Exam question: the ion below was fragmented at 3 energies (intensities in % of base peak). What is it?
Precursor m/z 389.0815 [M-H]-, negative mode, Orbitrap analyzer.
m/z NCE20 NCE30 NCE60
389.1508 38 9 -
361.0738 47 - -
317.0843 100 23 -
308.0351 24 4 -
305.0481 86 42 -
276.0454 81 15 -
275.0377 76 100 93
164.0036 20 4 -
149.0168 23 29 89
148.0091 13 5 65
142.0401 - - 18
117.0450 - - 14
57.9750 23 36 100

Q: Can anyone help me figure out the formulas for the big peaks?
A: 149.0168 C7H5N2S-; 148.0091 C7H4N2S-; 117.0450 C7H5N2-
Q: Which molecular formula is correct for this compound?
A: C19H14N6O2S
Q: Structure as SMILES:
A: CCOC(=O)c1nnn2c1nc(Sc1nc3ccccc3[nH]1)c1ccccc12
